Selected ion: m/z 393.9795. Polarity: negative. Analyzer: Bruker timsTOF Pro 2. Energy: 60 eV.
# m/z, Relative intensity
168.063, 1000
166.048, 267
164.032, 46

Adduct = [M+Cl]-
Neutral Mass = 359.0098
Formula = C14H11F2NO4S2
Fragments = 168.063 C9H8F2N-; 166.048 C9H6F2N-
Smiles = O=C(O)c1csc(S(=O)(=O)N2CCCc3c(F)cc(F)cc32)c1
